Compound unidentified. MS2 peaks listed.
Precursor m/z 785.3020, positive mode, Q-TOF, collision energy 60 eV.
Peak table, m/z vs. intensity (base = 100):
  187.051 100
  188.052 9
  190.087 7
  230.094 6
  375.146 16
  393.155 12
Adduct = [2M+H]+
Neutral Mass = 392.1485
Fragments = 375.146 C21H19N4O3+, 230.094 C12H12N3O2+, 190.087 C11H12NO2+, 187.051 C10H7N2O2+
Formula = C21H20N4O4
Smiles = COc1ccccc1N1CCC(NC(=O)c2c(-c3ccccn3)noc2C)C1=O
Name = N-[1-(2-methoxyphenyl)-2-oxopyrrolidin-3-yl]-5-methyl-3-(pyridin-2-yl)-1,2-oxazole-4-carboxamide
